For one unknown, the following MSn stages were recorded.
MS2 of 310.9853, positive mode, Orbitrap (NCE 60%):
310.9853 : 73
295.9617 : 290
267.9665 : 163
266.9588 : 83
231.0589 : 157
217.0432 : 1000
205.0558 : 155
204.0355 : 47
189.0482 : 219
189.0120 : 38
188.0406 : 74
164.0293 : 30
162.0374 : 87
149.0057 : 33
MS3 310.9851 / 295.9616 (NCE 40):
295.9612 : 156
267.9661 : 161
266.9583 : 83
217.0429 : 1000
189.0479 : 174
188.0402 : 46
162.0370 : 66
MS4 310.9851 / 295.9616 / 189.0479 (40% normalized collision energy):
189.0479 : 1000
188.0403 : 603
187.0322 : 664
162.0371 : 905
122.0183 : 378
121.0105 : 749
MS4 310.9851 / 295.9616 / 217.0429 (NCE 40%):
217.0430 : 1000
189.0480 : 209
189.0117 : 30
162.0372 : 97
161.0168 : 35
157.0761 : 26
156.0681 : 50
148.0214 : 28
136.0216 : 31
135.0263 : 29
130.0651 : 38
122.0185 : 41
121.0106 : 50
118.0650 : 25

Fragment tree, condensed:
C12H12BrN2OS+, minus CH3 gives C11H9BrN2OS+, minus CBrO gives C10H9N2S+
C12H12BrN2OS+, minus CH3 gives C11H9BrN2OS+, minus Br gives C11H9N2OS+
Question: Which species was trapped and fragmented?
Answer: [M+H]+
Question: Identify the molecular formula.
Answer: C12H11BrN2OS
Question: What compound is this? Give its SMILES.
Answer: COc1ccc(C2=CSC3=NCCN23)cc1Br
